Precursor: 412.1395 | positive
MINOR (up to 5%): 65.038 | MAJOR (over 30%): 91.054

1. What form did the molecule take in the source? [M+H]+
2. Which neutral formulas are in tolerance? C22H21NO7 (+1.0 ppm), C12H27FNO11P (+4.0 ppm), C14H26Cl2F3N3O3 (+4.6 ppm), C16H30NO5PS2 (+4.7 ppm); 83 CHNOPSFCl formulas within 5 ppm
3. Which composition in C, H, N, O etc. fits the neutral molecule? C22H21NO7
4. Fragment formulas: 91.054 C7H7+
5. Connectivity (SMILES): COc1cc(NC(=O)c2cc(=O)c(OCc3ccccc3)co2)cc(OC)c1OC
6. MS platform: Orbitrap ID-X
7. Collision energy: NCE 60%
